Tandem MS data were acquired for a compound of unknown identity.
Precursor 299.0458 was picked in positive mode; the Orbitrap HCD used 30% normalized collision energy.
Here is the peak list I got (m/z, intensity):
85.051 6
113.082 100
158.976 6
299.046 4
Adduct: [M+H]+
Formula: C12H12Cl2N4O
Smiles: CCn1cnnc1NC(=O)Cc1ccc(Cl)c(Cl)c1
